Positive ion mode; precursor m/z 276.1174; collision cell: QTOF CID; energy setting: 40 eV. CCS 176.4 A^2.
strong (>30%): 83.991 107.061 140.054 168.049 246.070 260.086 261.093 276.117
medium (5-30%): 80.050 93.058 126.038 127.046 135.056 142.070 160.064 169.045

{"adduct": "[M+H]+", "neutral_mass": "275.1092", "precursor_ion": "C14H18N3OS+", "fragments": "261.093 C13H15N3OS+, 260.086 C13H14N3OS+, 246.070 C12H12N3OS+, 168.049 C8H10NOS+, 140.054 C7H10NS+, 107.061 C6H7N2+, 83.991 C3H2NS+, 80.050 C5H6N+", "neutral_losses": "CH3 (a methyl radical) to 261.093", "formula": "C14H17N3OS", "rdbe": "8", "groups": "amide, pyridine, thiazole", "smiles": "CC(C)(C)c1ncc(C(=O)NCc2ccncc2)s1"}
